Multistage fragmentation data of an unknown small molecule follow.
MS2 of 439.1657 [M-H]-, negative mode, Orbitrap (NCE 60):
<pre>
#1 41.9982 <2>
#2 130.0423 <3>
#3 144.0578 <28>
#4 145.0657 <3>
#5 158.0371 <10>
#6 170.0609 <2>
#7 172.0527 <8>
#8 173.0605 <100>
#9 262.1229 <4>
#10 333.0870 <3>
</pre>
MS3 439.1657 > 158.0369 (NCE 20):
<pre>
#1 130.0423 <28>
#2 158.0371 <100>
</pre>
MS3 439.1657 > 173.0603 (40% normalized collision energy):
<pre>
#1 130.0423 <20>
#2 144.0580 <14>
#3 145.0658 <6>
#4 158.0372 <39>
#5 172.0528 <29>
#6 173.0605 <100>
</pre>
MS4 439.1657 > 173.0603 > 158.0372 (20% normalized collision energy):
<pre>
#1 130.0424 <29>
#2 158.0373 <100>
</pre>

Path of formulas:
C27H23N2O4- -(C17H17N2O2)-> C10H6O2-
C27H23N2O4- -(C16H14N2O2)-> C11H9O2- -(CH3)-> C10H6O2-
FORMULA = C27H24N2O4
SMILES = C(=C1C(=O)N(Cc2ccccc2)C(=O)N(Cc2ccccc2)C1=O)c1c(C)cc(O)cc1C
